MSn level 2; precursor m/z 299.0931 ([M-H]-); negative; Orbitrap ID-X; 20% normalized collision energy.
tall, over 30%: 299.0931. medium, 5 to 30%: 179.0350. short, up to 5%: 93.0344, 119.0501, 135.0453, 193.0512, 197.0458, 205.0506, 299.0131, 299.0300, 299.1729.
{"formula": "C17H16O5", "name": "Farrerol", "smiles": "Cc1c(O)c(C)c2c(c1O)C(=O)CC(c1ccc(O)cc1)O2", "reported_from": "Rhododendron dauricum, Rhododendron farrerae, Bauhinia glauca and 2 more"}
